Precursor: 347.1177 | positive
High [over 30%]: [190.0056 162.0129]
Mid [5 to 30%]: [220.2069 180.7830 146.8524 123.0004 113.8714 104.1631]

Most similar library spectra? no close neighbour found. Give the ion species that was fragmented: [M+H]+. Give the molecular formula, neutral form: C16H18N4O3S. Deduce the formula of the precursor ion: C16H19N4O3S+. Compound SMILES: O=C(O)CCC1CCCN(C(=O)c2csc(-c3ncccn3)n2)C1. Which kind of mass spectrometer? Bruker timsTOF Pro 2. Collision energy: 60 eV. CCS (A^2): 171.0.
